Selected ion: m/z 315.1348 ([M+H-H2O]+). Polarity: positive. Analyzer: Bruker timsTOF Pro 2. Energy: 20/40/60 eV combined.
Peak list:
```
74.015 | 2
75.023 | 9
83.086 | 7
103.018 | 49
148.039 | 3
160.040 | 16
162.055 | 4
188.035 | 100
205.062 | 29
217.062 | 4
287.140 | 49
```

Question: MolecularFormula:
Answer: C17H20N2O5
Question: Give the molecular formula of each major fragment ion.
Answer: 287.140 C16H19N2O3+, 188.035 C10H6NO3+, 103.018 C7H3O+
Question: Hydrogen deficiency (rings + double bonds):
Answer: 9
Question: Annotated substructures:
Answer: carboxylic acid; amide; imide; benzene ring
Question: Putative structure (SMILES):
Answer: CCC(CC)(CNC(=O)c1ccc2c(c1)C(=O)N(C)C2=O)C(=O)O
